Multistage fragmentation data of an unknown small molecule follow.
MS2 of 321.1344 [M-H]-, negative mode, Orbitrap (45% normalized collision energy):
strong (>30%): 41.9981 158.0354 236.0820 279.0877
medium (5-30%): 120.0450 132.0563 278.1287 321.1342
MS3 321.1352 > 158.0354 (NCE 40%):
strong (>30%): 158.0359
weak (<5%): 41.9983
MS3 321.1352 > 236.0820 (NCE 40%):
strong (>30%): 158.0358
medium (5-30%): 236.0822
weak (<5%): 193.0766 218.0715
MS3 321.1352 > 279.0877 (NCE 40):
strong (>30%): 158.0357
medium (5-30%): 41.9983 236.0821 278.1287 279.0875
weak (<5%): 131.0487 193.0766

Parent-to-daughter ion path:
C18H17N4O2- -(C10H13NO)-> C8H4N3O-
C18H17N4O2- -(C4H7NO)-> C14H10N3O-
C18H17N4O2- -(C3H6)-> C15H11N4O2-
formula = C18H18N4O2
smiles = CCCn1c(NC(=O)c2cccc(C(N)=O)c2)nc2ccccc21
name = Takinib
